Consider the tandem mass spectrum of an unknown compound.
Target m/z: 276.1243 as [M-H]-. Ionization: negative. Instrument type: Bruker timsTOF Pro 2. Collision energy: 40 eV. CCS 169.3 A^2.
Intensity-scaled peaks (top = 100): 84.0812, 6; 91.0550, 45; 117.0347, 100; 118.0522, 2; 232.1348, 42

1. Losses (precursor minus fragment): CO2 (carbon dioxide) to 232.1348
2. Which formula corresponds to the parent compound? C15H19NO4
3. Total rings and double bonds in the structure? 7
4. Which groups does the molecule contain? carboxylic acid; amide; benzene ring
5. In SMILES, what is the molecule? CC1CCOCCN1C(=O)Cc1cccc(C(=O)O)c1
